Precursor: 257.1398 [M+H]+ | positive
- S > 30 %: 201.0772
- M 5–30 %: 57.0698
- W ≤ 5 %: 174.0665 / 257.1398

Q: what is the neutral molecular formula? C14H16N4O. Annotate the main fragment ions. 201.0772 C10H9N4O+; 57.0698 C4H9+. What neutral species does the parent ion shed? C4H8 (butene) to 201.0772. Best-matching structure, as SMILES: c1cc(-c2cnn(C(C)(C)C)c2)c2[nH]c(=O)[nH]c2c1. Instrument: Orbitrap ID-X. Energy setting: NCE 30.
